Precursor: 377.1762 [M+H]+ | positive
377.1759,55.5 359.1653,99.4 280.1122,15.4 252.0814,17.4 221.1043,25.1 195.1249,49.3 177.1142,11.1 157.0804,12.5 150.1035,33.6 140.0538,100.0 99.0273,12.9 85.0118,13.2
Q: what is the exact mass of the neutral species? 376.1681. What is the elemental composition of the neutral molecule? C17H24N6O2S. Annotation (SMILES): C(NC(=O)NC1CCCN(c2ccn(C)n2)C1=O)c1nc(C(C)C)cs1. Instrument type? Bruker timsTOF Pro 2. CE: stepped 20/40/60 eV. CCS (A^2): 179.8.
